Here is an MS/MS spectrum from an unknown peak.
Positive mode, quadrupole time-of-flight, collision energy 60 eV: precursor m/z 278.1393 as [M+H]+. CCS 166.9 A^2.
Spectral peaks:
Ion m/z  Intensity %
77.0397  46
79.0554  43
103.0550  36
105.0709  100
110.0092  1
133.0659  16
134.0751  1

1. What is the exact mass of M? 277.1314
2. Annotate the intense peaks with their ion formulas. 133.0659 C9H9O+; 105.0709 C8H9+; 103.0550 C8H7+; 79.0554 C6H7+; 77.0397 C6H5+
3. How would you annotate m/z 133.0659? C9H9O+
4. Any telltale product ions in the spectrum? 77.0397 = phenyl
5. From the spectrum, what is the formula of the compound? C15H19NO4
6. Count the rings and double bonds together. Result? 7
7. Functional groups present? carboxylic acid, amide, alcohol, benzene ring, piperidine
8. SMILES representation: Cc1ccc(C(=O)N2CCC(O)(C(=O)O)CC2)cc1C
